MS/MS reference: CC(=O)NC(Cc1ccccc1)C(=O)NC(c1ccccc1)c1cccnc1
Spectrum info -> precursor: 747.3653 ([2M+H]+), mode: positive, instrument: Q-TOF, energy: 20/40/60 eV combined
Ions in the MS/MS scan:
374.1867  100; 185.1072  12; 168.0816  63; 162.0917  2; 120.0810  6; 106.0667  3
